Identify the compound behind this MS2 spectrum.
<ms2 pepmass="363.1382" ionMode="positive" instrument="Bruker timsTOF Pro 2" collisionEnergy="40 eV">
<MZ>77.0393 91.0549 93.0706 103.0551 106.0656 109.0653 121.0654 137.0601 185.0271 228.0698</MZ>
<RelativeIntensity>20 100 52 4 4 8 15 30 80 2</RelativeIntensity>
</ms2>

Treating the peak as [M+H]+ leaves a neutral of 363.1382 - 1.0073 = 362.1309 Da.
Mass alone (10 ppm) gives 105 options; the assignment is C18H22N2O4S, error +2.5 ppm, RDBE 9.
Peak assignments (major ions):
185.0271 C8H9O3S+, loss of C10H14N2O
121.0654 C8H9O+, loss of C10H14N2O3S
93.0706 C7H9+, loss of C11H14N2O4S
91.0549 C7H7+, loss of C11H16N2O4S
77.0393 C6H5+, loss of C12H18N2O4S; phenyl
Observed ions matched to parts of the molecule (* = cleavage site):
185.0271 *S(=O)(=O)c1cc(C)ccc1OC
121.0654 *c1cc(C)ccc1OC
93.0706 *c1ccc(C)cc1
91.0549 *c1ccc(C)cc1
Candidate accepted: COc1ccc(C)cc1S(=O)(=O)N(C)CC(=O)Nc1ccc(C)cc1, C18H22N2O4S.
